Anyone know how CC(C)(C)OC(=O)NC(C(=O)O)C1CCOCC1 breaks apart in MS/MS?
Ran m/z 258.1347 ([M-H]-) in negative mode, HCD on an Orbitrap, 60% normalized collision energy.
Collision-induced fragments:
(41.9983, 56) [CNO-] (80.0504, 13) [C5H6N-] (82.0661, 37) [C5H8N-] (108.0455, 14) [C6H6NO-] (110.0611, 100) [C6H8NO-] (111.0452, 15) [C6H7O2-] (141.0559, 4) [C7H9O3-] (184.0621, 2) [C8H10NO4-]
